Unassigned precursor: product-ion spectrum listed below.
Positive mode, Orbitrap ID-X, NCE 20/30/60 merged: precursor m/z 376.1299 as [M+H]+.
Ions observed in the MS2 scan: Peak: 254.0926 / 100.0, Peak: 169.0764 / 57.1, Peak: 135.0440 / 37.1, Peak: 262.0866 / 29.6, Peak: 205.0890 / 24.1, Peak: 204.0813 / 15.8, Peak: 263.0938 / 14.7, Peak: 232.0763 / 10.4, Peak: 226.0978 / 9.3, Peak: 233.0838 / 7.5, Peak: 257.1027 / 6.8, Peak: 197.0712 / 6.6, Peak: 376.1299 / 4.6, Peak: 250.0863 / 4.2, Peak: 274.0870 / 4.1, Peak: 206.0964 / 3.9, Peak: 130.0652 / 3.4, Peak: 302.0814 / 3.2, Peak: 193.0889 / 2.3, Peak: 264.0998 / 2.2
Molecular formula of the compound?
C21H17N3O4
Report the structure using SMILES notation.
O=C1NCC(=O)N2C1Cc1c([nH]c3ccccc13)C2c1ccc2c(c1)OCO2
Library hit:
Nortadalafil
